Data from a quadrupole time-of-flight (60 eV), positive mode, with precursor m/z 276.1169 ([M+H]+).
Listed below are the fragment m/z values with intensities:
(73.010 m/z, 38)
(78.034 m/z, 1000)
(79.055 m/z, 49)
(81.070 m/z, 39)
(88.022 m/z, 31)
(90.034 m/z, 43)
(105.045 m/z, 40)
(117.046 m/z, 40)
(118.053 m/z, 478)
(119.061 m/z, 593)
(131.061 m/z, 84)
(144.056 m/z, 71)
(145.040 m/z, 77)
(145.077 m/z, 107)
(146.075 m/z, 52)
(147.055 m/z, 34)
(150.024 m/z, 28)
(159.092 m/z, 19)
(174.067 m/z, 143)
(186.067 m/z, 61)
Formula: C14H17N3OS
Smiles: S1C(C)CN(C(=O)c2cnc3ccccn23)CC1C
